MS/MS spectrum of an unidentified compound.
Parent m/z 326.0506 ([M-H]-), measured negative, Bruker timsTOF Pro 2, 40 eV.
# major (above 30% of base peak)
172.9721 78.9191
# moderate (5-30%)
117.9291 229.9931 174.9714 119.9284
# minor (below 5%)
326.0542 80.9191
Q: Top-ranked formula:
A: C13H18BrN3O2
Q: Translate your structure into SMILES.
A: CCc1n[nH]c(C(=O)N2CCC(O)(C3CC3)C2)c1Br
Q: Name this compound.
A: 1-(4-bromo-3-ethyl-1H-pyrazole-5-carbonyl)-3-cyclopropylpyrrolidin-3-ol
